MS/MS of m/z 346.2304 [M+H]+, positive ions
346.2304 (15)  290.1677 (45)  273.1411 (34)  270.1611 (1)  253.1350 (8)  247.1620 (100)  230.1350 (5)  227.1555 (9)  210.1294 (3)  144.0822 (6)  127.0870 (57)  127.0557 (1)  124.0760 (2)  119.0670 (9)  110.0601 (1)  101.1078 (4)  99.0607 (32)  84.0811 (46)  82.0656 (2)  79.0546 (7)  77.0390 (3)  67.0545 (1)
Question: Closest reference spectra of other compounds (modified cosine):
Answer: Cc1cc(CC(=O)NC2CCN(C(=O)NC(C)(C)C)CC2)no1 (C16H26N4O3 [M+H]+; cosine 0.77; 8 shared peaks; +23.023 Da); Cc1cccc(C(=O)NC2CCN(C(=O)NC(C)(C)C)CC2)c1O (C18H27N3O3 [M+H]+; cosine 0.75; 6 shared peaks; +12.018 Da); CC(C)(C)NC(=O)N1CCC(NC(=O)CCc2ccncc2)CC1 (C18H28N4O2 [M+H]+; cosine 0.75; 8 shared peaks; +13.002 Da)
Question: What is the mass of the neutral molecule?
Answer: 345.2228
Question: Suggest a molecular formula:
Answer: C17H29F2N3O2
Question: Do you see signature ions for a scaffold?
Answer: 84.0811 = tetrahydropyridinium (piperidine type)
Question: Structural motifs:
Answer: amide; urea; piperidine
Question: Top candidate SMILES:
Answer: CC(C)(C)NC(=O)N1CCC(NC(=O)C2CCC(F)(F)CC2)CC1
Question: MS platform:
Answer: Bruker timsTOF Pro 2
Question: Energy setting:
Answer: stepped 20/40/60 eV
Question: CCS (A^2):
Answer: 186.0
